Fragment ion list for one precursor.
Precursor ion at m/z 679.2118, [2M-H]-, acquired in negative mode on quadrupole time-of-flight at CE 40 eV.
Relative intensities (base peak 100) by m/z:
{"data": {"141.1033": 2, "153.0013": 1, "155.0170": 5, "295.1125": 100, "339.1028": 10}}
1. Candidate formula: C15H20N2O5S
2. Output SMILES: O=C(O)CC(=O)NC1CCN(S(=O)(=O)Cc2ccccc2)CC1
